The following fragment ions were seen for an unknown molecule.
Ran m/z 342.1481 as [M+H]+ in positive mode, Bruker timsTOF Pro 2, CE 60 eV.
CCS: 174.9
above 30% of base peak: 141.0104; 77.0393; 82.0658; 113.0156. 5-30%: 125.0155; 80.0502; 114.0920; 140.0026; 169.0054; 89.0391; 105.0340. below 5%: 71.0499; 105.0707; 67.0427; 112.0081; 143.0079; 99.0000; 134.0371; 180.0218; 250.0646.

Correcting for [M+H]+, the parent compound comes out at 342.1481 - 1.0073 = 341.1408 Da.
formula_candidates=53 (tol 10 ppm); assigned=C17H24ClNO4; error=+4.2 ppm; rdbe=6
Formulas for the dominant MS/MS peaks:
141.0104 C7H6ClO+, loss of C10H19NO3
125.0155 C7H6Cl+, loss of C10H19NO4; chlorobenzyl
113.0156 C6H6Cl+, loss of C11H19NO4
82.0658 C5H8N+, loss of C12H17ClO4
77.0393 C6H5+, loss of C11H20ClNO4; phenyl
Fragment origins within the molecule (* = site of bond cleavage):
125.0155 *Cc1cccc(Cl)c1*
113.0156 *c1cccc(Cl)c1*
Annotation: CCOc1c(Cl)cccc1CC(=O)N1CC(OC)CC1COC, C17H24ClNO4
